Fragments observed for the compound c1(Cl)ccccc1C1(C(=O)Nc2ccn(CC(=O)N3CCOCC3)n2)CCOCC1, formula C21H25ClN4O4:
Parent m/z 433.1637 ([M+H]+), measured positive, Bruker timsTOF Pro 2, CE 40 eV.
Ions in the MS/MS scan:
           m/z intensidad (%)     asignación
      125.0158            100        C7H6Cl+
      195.0580             84     C11H12ClO+
      151.0317             60        C9H8Cl+
      177.0474             50      C11H10Cl+
      211.1199             47
      165.0474             40      C10H10Cl+
      139.0317             33        C8H8Cl+
      142.0784             21        C11H10+
